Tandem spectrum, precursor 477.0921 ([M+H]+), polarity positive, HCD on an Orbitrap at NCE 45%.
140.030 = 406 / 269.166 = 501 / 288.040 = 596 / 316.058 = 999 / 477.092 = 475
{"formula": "C25H15ClF2N4O2", "precursor_ion": "C25H16ClF2N4O2+", "smiles": "O=C(O)c1ccc(Nc2ncc3c(n2)-c2ccc(Cl)cc2C(c2c(F)cccc2F)=NC3)cc1"}
